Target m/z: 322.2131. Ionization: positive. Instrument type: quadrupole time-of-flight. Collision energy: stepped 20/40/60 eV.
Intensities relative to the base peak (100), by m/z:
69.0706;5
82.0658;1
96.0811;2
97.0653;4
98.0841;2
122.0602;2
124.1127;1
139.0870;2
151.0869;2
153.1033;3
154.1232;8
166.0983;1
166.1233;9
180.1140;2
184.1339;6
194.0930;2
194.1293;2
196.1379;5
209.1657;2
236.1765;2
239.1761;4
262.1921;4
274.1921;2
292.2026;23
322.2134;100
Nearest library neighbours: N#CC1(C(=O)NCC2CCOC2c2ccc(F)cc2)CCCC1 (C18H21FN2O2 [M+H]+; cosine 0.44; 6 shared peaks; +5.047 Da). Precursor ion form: [M+H]+. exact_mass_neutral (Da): 321.2052. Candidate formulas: C10H27N9OS (-0.3 ppm), C17H27N3O3 (+1.8 ppm), C12H25F2N7O (-9.5 ppm); 15 CHNOPSFCl formulas within 10 ppm. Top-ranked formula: C17H27N3O3. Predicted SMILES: Cc1cc(CN2CCCN(C(=O)C3(C(C)C)COC3)CC2)no1.
